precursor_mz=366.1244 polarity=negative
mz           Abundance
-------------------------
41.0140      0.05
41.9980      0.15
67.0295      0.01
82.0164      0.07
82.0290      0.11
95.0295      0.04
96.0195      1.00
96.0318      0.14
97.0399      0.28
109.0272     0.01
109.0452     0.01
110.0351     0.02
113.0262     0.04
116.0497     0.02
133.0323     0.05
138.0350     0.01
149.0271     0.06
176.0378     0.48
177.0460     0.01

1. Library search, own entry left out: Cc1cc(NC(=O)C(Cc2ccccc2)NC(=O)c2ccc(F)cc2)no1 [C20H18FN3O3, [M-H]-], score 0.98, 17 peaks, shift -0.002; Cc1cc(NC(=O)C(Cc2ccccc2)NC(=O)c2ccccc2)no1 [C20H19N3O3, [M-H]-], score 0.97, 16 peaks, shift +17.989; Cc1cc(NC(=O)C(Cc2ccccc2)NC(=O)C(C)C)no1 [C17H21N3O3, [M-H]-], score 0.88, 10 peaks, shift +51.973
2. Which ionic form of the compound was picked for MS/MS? [M-H]-
3. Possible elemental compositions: C15H27ClFN3S2 (-0.6 ppm), C13H23F2N5OS2 (+1.3 ppm), C18H17F4N3O (+2.5 ppm), C20H18FN3O3 (-4.2 ppm); 45 CHNOPSFCl formulas within 5 ppm
4. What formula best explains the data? C20H18FN3O3
5. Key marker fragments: 41.9980 = cyanate
6. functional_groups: amide; benzene ring; aryl fluoride
7. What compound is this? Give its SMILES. Cc1cc(NC(=O)C(Cc2ccccc2)NC(=O)c2cccc(F)c2)no1
8. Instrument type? Orbitrap ID-X
9. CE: 60% (normalized)
